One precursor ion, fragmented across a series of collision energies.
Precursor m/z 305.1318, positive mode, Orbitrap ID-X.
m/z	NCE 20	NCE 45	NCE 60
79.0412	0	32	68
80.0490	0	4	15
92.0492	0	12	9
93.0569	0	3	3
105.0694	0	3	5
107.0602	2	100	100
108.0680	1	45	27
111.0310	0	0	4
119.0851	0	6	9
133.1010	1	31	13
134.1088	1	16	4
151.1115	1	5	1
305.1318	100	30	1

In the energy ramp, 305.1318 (C16H21N2O2S+) starts as the base peak and 107.0602 (C6H7N2+) ends as it.
Adduct	[M+H]+
Fragments	134.1088 C10H14+, 133.1010 C10H13+, 108.0680 C6H8N2+, 107.0602 C6H7N2+, 92.0492 C6H6N+, 80.0490 C5H6N+, 79.0412 C5H5N+
Formula	C16H20N2O2S
Smiles	c1ccncc1CNS(=O)(=O)c1cc(C)c(C)c(C)c1C
